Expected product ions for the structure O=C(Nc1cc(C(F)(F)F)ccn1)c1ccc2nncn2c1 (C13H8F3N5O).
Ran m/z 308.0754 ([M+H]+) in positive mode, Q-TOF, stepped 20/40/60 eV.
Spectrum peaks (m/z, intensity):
78.034;7  91.029;3  93.045;13  108.056;8  118.040;8  119.024;4  120.056;44  126.016;4  136.051;13  146.029;35  189.027;5  265.071;3  290.066;3  308.076;100
CCS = 172.1
